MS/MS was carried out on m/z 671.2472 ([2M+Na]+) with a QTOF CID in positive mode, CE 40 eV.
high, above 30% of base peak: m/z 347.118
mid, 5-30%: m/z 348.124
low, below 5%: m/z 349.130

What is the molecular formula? C16H18F2N2O3
SMILES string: Cc1cc(F)c(C(=O)N2CC3COCCC3(C(N)=O)C2)c(F)c1
Annotated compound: (3aR,7aR)-2-(2,6-difluoro-4-methylbenzoyl)-octahydropyrano[3,4-c]pyrrole-7a-carboxamide
